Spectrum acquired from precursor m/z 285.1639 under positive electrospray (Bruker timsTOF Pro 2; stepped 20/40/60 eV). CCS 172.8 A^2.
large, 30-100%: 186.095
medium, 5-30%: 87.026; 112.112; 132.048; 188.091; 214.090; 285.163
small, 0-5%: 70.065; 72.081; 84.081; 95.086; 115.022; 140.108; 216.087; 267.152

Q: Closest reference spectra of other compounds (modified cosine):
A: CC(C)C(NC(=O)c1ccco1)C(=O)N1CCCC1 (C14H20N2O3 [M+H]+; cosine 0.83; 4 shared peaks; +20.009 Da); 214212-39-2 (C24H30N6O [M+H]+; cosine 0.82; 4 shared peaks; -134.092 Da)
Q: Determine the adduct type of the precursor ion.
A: [M+H]+
Q: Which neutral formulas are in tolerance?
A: C9H19F3N6O (-2.2 ppm), C14H24N2O2S (+2.7 ppm), C13H26ClFO3 (+4.1 ppm), C11H23ClF2N4 (-4.6 ppm), C16H25ClO2 (+8.1 ppm); 18 CHNOPSFCl formulas within 10 ppm
Q: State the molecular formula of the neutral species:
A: C14H24N2O2S
Q: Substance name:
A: N-cyclobutyl-2-{[(cyclobutylcarbamoyl)methyl]sulfanyl}-2-methylpropanamide
Q: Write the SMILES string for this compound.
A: O=C(CSC(C)(C)C(=O)NC1CCC1)NC1CCC1
